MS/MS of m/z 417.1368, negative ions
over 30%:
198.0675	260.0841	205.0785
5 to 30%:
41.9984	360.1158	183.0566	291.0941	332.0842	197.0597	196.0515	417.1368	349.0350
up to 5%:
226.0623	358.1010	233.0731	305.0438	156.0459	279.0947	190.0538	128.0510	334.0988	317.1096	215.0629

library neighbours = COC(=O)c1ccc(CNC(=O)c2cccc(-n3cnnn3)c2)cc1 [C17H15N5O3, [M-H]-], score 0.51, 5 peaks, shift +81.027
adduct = [M-H]-
formula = C23H19FN4O3
diagnostic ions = 41.9984 = cyanate
smiles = C#CCNC(=O)c1cccc(-c2noc(C3CC(=O)N(C)C3c3ccc(F)cc3)n2)c1
instrument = Orbitrap ID-X
collision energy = NCE 30
